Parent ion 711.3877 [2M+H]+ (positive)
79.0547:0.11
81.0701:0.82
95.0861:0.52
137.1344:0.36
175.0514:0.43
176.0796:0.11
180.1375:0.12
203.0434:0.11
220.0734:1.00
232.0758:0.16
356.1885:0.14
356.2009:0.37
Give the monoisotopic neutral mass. 355.1896. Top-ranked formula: C20H25N3O3. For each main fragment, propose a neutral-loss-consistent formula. 220.0734 C10H10N3O3+, 95.0861 C7H11+, 81.0701 C6H9+. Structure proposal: C(Oc1nnc(-c2ccccc2)o1)C(=O)N1CCC(C)C2CCCCC21. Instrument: Bruker timsTOF Pro 2. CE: 60 eV. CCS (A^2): 270.4.
